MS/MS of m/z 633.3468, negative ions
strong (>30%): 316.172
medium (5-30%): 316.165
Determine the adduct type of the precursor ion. [2M-H]-
Elemental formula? C14H27N3O3S
How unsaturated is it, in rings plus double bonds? 3
Instrument: Bruker timsTOF Pro 2
CE: 40 eV
Collision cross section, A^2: 254.3
